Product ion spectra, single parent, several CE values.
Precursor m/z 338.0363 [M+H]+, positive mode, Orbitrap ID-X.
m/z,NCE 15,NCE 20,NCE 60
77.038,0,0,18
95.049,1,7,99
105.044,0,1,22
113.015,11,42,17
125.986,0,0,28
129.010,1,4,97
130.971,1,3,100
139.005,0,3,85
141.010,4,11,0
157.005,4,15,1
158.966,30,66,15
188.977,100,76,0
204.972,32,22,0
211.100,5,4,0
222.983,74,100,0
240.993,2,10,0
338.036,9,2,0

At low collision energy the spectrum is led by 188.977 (C7H6ClO2S+); at high energy, 130.971 (C5H4ClS+) takes over.
Identify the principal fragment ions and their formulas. 204.972 C7H6ClO3S+; 188.977 C7H6ClO2S+; 158.966 C6H4ClOS+; 141.010 C7H6ClO+; 130.971 C5H4ClS+; 129.010 C6H6ClO+; 113.015 C6H6Cl+; 77.038 C6H5+
Neutral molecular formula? C14H12ClN3O3S
Which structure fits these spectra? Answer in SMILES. COc1ccc(Cl)cc1S(=O)(=O)n1nnc2cc(C)ccc21
